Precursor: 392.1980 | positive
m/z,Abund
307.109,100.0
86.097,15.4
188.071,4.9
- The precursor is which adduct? [M+H]+
- Candidate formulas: C23H25N3O3 (+2.9 ppm), C17H27F2N3O5 (-2.9 ppm), C18H25F4N3O2 (+6.2 ppm), C16H30N3O6P (+9.0 ppm), C18H34NO4PS (-10.0 ppm); 78 CHNOPSFCl formulas within 10 ppm
- What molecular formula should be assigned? C23H25N3O3
- Fragment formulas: 307.109 C18H15N2O3+; 188.071 C11H10NO2+; 86.097 C5H12N+
- Deduced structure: O=C(Nc1ccccc1C(=O)NC1CCCC1)c1cccc(N2CCCC2=O)c1
- Compound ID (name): N-[2-(cyclopentylcarbamoyl)phenyl]-3-(2-oxopyrrolidin-1-yl)benzamide
- Instrument: Bruker timsTOF Pro 2
- Collision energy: 20 eV
- CCS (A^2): 200.3
